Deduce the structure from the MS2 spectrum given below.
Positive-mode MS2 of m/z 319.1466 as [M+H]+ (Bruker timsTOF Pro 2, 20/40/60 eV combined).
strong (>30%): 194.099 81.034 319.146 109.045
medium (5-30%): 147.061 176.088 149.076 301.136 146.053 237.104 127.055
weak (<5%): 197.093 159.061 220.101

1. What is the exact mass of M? 318.1380
2. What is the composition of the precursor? C17H20FN2O3+
3. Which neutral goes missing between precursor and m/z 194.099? C6H7NO2
4. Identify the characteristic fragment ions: 109.045 = fluorobenzyl
5. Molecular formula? C17H19FN2O3
6. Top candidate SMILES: O=C(CN1CC(O)CC1c1cccc(F)c1)NCc1ccco1
